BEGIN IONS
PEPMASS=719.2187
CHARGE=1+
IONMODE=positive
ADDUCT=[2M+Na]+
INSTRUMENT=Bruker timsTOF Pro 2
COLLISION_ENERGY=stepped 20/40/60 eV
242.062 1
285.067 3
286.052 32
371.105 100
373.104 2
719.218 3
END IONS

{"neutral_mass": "348.1144", "formula": "C17H20N2O4S", "fragments": "285.067 C13H14N2NaO2S+", "groups": "carboxylic acid, amide, benzene ring, thiazole", "smiles": "CC(C)Oc1ccc(-c2nc(C(=O)NC(C)(C)C(=O)O)cs2)cc1"}
